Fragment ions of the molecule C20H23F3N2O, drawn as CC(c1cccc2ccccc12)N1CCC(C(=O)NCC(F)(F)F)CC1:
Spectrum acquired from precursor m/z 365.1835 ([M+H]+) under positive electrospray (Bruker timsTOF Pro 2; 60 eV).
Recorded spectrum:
large [> 30 %] at m/z 153.071,155.086.
medium [5–30 %] at m/z 77.039 [C6H5+],115.054,127.055,128.062 [C10H8+],129.070 [C10H9+],154.078 [C12H10+].
small [≤ 5 %] at m/z 84.081 [C5H10N+],112.076 [C6H10NO+],152.063.
